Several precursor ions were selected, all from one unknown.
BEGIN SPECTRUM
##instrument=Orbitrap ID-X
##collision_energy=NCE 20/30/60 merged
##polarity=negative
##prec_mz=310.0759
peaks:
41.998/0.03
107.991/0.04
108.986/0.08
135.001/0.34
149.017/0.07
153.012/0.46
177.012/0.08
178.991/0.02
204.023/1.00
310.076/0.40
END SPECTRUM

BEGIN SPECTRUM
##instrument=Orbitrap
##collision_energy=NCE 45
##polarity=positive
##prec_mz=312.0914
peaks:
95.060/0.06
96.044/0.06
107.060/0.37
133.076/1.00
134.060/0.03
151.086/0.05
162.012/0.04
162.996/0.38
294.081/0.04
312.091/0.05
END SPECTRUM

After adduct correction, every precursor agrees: 311.0832 from 310.0759 as [M-H]-, 311.0841 from 312.0914 as [M+H]+.
Question: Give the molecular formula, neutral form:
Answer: C15H13N5OS
Question: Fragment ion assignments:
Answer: from the [M+H]+ precursor, 162.996 C7H3N2OS+; 162.012 C7H4N3S+; 133.076 C8H9N2+; 107.060 C6H7N2+; 95.060 C5H7N2+
Question: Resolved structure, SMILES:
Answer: O=C(NC1CN(c2ccccn2)C1)c1ccc2nsnc2c1
